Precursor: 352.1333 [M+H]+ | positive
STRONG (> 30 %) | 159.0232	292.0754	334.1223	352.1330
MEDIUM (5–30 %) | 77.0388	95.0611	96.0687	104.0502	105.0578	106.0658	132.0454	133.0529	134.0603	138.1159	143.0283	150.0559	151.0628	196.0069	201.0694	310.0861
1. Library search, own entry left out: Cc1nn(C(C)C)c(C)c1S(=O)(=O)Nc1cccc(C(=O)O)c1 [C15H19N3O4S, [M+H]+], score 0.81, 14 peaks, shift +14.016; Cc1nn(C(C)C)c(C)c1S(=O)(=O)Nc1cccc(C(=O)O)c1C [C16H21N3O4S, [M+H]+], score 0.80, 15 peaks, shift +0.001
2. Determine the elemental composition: C16H21N3O4S
3. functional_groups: carboxylic acid; aniline nitrogen; sulfonamide; benzene ring; pyrazole
4. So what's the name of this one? 5-[3,5-dimethyl-1-(propan-2-yl)-1H-pyrazole-4-sulfonamido]-2-methylbenzoic acid
5. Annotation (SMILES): Cc1ccc(NS(=O)(=O)c2c(C)nn(C(C)C)c2C)cc1C(=O)O
6. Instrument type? Bruker timsTOF Pro 2
7. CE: stepped 20/40/60 eV
8. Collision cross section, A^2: 176.5
